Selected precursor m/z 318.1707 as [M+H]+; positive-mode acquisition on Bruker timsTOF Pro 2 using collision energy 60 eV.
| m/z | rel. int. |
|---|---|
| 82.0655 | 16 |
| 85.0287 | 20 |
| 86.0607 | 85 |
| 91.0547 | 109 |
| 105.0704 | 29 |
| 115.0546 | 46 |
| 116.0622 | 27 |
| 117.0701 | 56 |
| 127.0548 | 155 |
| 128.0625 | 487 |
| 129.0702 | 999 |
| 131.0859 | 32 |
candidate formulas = C18H23NO4 (+2.3 ppm), C19H24FNS (+6.5 ppm), C18H24ClN3 (-7.7 ppm); 26 CHNOPSFCl formulas within 10 ppm
formula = C18H23NO4
fragments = 129.0702 C10H9+; 128.0625 C10H8+; 127.0548 C10H7+
diagnostic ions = 91.0547 = benzyl/tropylium
smiles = O=C(O)CC1CN(C(=O)CC2CCc3ccccc3C2)CCO1
